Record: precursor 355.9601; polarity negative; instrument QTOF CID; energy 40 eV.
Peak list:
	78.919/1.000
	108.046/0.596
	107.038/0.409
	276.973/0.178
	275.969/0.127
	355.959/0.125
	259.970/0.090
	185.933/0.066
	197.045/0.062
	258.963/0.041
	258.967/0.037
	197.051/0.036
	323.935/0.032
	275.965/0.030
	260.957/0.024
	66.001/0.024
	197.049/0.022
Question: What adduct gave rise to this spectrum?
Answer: [M-H]-
Question: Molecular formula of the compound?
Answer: C13H12BrNO4S
Question: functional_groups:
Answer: phenol, methoxy, aniline nitrogen, sulfonamide, benzene ring, aryl bromide
Question: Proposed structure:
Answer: COc1ccc(Br)cc1S(=O)(=O)Nc1cccc(O)c1
